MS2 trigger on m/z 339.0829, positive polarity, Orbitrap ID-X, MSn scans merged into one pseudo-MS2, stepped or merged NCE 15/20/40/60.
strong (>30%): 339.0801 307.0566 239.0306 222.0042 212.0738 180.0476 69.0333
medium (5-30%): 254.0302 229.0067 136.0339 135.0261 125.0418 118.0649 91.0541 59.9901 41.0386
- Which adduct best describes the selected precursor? [M+H]+
- Which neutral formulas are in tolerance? C15H18N2O3S2 (-0.8 ppm), C9H17F3N2O6S (-0.9 ppm), C15H13ClF2N4O (+3.0 ppm), C17H19ClO3S (+3.8 ppm), C10H13F3N6O2S (-4.9 ppm); 53 CHNOPSFCl formulas within 5 ppm
- Provide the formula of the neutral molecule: C15H18N2O3S2
- What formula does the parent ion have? C15H19N2O3S2+
- What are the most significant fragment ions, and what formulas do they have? 307.0566 C14H15N2O2S2+; 254.0302 C11H12NO2S2+; 239.0306 C10H11N2OS2+; 222.0042 C10H8NOS2+; 212.0738 C10H14NO2S+; 180.0476 C9H10NOS+; 69.0333 C4H5O+; 41.0386 C3H5+
- Any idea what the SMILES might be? COC(=O)c1c(NC(=S)NC(=O)C2CC2)sc2c1CCCC2
- Compound: methyl 2-{[(cyclopropylcarbonyl)carbamothioyl]amino}-4,5,6,7-tetrahydro-1-benzothiophene-3-carboxylate
